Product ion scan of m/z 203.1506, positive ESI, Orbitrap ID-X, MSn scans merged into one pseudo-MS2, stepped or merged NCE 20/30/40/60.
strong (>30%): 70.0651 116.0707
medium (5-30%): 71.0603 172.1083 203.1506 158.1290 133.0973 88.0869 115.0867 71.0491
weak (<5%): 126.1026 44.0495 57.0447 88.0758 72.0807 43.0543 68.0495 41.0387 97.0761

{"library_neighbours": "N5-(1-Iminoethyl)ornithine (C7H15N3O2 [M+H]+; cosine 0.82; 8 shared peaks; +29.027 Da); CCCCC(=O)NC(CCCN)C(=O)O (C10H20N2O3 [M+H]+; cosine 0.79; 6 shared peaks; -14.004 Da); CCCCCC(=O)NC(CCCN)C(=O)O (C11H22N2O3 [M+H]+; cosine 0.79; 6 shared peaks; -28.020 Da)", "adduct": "[M+H]+", "formula": "C8H18N4O2", "smiles": "CN=C(NC)NCCCC(N)C(=O)O", "name": "Symmetric dimethylarginine"}
